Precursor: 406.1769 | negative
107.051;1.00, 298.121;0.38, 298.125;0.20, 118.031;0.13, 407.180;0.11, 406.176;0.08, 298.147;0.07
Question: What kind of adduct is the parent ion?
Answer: [M-H]-
Question: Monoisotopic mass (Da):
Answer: 407.1845
Question: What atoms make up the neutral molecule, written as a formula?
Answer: C23H25N3O4
Question: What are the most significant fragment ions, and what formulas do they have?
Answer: 298.121 C16H16N3O3-, 118.031 C7H4NO-, 107.051 C7H7O-
Question: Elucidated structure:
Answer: Cc1ccccc1OCCCC(=O)N1CCNC(=O)C1Cc1nc2ccccc2o1
Question: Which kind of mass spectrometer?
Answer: Bruker timsTOF Pro 2
Question: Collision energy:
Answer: 20/40/60 eV combined
Question: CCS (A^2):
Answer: 206.0
